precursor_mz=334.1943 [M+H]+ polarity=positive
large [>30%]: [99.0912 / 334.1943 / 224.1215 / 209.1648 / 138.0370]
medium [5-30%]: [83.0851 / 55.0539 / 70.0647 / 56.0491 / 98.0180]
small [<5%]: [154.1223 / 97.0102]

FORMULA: C18H27N3OS
FRAGMENTS: 224.1215 C11H18N3S+, 209.1648 C12H21N2O+, 138.0370 C7H8NS+, 99.0912 C5H11N2+, 83.0851 C6H11+
SMILES: O=C(CC1CCCC1)N1CCN(Cc2nc(C3CC3)cs2)CC1
INSTRUMENT: Orbitrap ID-X
COLLISION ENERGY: merged NCE 20/30/60
